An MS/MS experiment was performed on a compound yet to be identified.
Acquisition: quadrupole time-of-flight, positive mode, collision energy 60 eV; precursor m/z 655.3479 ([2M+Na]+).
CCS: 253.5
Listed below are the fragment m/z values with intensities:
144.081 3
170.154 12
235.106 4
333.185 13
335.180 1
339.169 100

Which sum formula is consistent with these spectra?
C18H24N2O3
Molecular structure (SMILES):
COC1CC(C(N)=O)N(C(=O)CC2CC(c3ccccc3)C2)C1
